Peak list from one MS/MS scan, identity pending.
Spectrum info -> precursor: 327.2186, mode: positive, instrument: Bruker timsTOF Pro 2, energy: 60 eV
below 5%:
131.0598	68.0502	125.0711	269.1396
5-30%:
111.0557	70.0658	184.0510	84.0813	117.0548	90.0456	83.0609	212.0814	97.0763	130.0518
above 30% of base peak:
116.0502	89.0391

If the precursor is [M+H]+, then M = 327.2186 - 1.0073 = 326.2113 Da.
Candidate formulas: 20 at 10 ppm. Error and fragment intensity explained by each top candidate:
C16H27FN4O2 -1.5 ppm, 55%
C19H26N4O +2.0 ppm, 96%
C17H31N2O2P -3.0 ppm, 58%
C12H23FN10 +6.8 ppm, 87%
Fragment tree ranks C19H26N4O first (+2.0 ppm, RDBE 9).
Explained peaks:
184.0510 C10H6N3O+, loss of C9H21N
116.0502 C8H6N+, loss of C11H21N3O
111.0557 C5H7N2O+, loss of C14H20N2
89.0391 C7H5+, loss of C12H22N4O
70.0658 C4H8N+, loss of C15H19N3O
Substructures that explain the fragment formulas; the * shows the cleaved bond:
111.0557 *c1noc(C2(*)CC2)n1
89.0391 *Cc1cccc(*)c1
Identity: N,N-dimethyl-1-(3-{3-[(piperidin-1-yl)methyl]phenyl}-1,2,4-oxadiazol-5-yl)cyclopropan-1-amine, C19H26N4O, structure CN(C)C1(c2nc(-c3cccc(CN4CCCCC4)c3)no2)CC1.
